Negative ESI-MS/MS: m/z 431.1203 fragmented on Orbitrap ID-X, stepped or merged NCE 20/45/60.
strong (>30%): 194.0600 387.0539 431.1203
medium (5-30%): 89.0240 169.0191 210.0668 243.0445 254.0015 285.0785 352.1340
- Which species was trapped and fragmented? [M-H]-
- Formula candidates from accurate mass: C22H25ClN2O3S (+0.3 ppm), C14H21ClN8O6 (+0.7 ppm), C18H24ClF2N4O2P (-4.1 ppm); 124 CHNOPSFCl formulas within 5 ppm
- Composition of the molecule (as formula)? C22H25ClN2O3S
- What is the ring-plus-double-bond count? 11
- Structure, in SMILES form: CS(=O)(=O)N(Cc1ccccc1Cl)c1ccc(C(=O)NC2CC3CCC2C3)cc1
